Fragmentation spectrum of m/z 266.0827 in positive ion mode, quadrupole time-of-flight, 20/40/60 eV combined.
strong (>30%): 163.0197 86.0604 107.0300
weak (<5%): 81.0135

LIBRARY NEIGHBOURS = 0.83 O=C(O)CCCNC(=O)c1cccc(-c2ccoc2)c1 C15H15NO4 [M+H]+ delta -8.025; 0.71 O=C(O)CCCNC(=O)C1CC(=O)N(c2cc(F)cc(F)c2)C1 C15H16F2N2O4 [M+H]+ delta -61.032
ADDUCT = [M+H]+
FORMULA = C13H12FNO4
PRECURSOR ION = C13H13FNO4+
SMILES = c1c(F)ccc2oc(C(=O)OCCC(=O)NC)cc12
NAME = 2-(methylcarbamoyl)ethyl 5-fluoro-1-benzofuran-2-carboxylate
